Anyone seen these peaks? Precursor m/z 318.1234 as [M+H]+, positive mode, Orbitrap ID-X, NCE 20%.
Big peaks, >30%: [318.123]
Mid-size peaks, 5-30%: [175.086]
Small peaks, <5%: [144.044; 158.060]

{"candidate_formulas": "C19H15N3O2 (-1.0 ppm), C14H15F4N3O (+3.1 ppm), C13H26Cl2FNS (+4.5 ppm); 27 CHNOPSFCl formulas within 5 ppm", "formula": "C19H15N3O2", "smiles": "O=C(NCc1ccc(-c2ccoc2)nc1)c1c[nH]c2ccccc12"}
